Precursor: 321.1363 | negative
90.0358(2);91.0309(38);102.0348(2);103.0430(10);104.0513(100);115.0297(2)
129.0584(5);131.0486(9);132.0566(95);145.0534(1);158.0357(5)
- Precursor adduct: [M-H]-
- Monoisotopic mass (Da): 322.1430
- Formulas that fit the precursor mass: C18H18N4O2 (+1.9 ppm), C14H24ClFN2O3 (-7.4 ppm), C11H23FN6S2 (+8.1 ppm), C12H23ClN4O4 (+8.7 ppm); 38 CHNOPSFCl formulas within 10 ppm
- Neutral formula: C18H18N4O2
- Translate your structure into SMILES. Cc1cccc(C(=O)NC(C)C(=O)Nc2ccc3c[nH]nc3c2)c1
- MS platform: Bruker timsTOF Pro 2
- CE: 60 eV
- CCS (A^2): 185.2
